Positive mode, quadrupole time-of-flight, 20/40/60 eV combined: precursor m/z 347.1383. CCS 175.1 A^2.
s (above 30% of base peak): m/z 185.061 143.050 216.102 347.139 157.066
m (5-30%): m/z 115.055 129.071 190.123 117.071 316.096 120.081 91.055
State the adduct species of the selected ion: [M+H]+. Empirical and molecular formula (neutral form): C16H18F4N2O2. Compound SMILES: CN1C(=O)CCC(C(=O)NCC(F)(F)C(F)F)C1c1ccccc1.
